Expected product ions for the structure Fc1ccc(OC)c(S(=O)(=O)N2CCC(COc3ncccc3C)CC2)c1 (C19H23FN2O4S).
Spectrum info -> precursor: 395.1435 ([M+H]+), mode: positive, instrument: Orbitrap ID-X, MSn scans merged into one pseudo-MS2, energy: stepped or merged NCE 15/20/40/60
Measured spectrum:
# Dominant
97.045, 286.091
# Intermediate
75.023, 113.040, 123.035, 141.035, 189.002, 207.012
